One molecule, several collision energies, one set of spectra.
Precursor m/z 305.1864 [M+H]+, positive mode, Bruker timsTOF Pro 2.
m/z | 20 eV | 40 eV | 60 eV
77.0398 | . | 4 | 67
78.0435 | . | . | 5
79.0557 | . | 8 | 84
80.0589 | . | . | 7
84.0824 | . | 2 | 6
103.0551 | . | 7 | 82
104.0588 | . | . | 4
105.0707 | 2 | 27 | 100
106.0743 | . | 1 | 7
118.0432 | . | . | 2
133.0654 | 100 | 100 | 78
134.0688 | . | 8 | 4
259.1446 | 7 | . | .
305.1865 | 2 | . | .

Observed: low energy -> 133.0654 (C9H9O+) base peak; high energy -> 105.0707 (C8H9+) base peak.
Fragments	133.0654 C9H9O+; 105.0707 C8H9+; 103.0551 C8H7+; 79.0557 C6H7+; 77.0398 C6H5+
Formula	C17H24N2O3
Smiles	CCOC(=O)N1CCC(NC(=O)c2ccc(CC)cc2)CC1
